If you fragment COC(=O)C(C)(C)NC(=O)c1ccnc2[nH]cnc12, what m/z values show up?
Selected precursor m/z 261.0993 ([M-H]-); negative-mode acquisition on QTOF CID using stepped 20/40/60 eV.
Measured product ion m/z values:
strong (>30%): 118.0415 [C6H4N3-] 143.0370 [C7H3N4-] 144.0574 185.0836 [C10H9N4-] 229.0730 [C11H9N4O2-] 261.0994 [C12H13N4O3-]
medium (5-30%): 117.0333 170.0601 201.0784 [C10H9N4O-]
weak (<5%): 91.0304 116.0254 [C6H2N3-] 142.0413 145.0549 160.0521
